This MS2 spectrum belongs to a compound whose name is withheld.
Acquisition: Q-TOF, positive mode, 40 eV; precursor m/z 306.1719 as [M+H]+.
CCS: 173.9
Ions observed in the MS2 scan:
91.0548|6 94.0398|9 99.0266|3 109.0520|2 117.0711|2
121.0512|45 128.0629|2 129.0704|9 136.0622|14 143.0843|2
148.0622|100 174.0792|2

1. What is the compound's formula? C18H19N5
2. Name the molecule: 1-phenyl-2-{[1,2,4]triazolo[4,3-a]pyrazin-8-yl}-2-azaspiro[3.4]octane
3. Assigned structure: c1ccc(C2N(c3nccn4cnnc34)CC23CCCC3)cc1
